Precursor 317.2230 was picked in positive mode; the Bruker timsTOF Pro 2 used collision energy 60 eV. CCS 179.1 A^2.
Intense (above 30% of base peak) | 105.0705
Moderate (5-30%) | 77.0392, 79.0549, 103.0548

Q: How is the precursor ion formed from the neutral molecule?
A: [M+H]+
Q: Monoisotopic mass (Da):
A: 316.2151
Q: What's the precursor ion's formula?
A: C19H29N2O2+
Q: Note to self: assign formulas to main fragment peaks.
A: 105.0705 C8H9+, 103.0548 C8H7+, 79.0549 C6H7+, 77.0392 C6H5+
Q: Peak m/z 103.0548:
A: C8H7+
Q: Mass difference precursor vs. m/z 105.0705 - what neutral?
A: C11H20N2O2
Q: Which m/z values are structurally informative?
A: 77.0392 = phenyl
Q: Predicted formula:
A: C19H28N2O2
Q: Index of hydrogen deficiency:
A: 7
Q: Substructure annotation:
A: amide; tertiary amine; benzene ring; pyrrolidine
Q: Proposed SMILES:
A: Cc1ccccc1CN1CCCC1C(=O)NCC1CCOCC1
Q: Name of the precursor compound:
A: 1-[(2-methylphenyl)methyl]-N-[(oxan-4-yl)methyl]pyrrolidine-2-carboxamide
